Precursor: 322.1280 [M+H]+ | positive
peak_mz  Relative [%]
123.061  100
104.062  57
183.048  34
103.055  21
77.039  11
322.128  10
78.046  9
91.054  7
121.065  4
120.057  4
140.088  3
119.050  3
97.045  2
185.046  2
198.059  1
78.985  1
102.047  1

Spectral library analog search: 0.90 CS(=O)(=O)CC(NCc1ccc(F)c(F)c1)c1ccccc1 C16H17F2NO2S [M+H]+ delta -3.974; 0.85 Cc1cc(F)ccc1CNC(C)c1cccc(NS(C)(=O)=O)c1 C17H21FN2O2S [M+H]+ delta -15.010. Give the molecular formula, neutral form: C17H20FNO2S. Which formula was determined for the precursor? C17H21FNO2S+. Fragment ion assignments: 183.048 C9H11O2S+, 123.061 C8H8F+, 104.062 C8H8+. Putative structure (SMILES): Cc1ccc(CNC(CS(C)(=O)=O)c2ccccc2)cc1F. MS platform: Bruker timsTOF Pro 2. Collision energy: 20/40/60 eV combined. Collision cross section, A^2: 175.0.
